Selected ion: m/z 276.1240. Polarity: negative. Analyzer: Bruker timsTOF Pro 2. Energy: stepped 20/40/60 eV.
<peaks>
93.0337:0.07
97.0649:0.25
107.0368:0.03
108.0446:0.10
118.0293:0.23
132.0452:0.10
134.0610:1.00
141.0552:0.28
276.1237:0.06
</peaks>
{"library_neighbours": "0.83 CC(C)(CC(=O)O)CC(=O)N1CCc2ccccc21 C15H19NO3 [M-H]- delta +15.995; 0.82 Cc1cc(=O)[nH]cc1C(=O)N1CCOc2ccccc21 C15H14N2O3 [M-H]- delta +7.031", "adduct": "[M-H]-", "neutral_mass": "277.1314", "candidate_formulas": "C15H19NO4 (-0.5 ppm), C10H20ClN5O2 (+2.6 ppm), C16H15N5 (-5.3 ppm); 16 CHNOPSFCl formulas within 10 ppm", "formula": "C15H19NO4", "smiles": "CC(C)(CC(=O)O)CC(=O)N1CCOc2ccccc21", "name": "5-(3,4-dihydro-2H-1,4-benzoxazin-4-yl)-3,3-dimethyl-5-oxopentanoic acid"}
